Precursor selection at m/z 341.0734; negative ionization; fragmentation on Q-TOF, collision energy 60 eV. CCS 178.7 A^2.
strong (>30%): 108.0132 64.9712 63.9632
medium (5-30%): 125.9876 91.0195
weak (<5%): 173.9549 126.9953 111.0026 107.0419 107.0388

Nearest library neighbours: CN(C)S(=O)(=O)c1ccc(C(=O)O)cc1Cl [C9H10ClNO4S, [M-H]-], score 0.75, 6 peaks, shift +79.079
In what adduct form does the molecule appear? [M-H]-
Which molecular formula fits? C15H19ClN2O3S
Assigned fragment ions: 173.9549 C6H3ClO2S-; 108.0132 C2H6NO2S-; 91.0195 C6H3O-; 64.9712 HO2S-; 63.9632 O2S-
Which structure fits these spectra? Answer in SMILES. c1(Cl)ccc(C(=O)NC2(C)CC=CC2)cc1S(=O)(=O)N(C)C
